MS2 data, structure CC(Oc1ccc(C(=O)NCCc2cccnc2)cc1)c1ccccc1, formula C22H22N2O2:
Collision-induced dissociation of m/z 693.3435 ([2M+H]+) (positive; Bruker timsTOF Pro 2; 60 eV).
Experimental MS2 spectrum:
weak, 0-5%: m/z 105.069
medium, 5-30%: m/z 138.056 / 242.107
strong, 30-100%: m/z 243.113 / 106.065
CCS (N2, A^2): 251.3
